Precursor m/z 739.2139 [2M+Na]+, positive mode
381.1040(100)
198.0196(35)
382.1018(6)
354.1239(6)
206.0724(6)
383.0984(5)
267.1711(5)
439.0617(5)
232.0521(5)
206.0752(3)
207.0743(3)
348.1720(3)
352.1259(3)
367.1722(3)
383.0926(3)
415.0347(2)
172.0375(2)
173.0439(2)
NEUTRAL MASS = 358.1133
FORMULA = C14H22N4O3S2
SMILES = O=C(Nc1nnc(C2CCCCC2)s1)NC1CCS(=O)(=O)CC1
INSTRUMENT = Bruker timsTOF Pro 2
COLLISION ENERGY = 20/40/60 eV combined
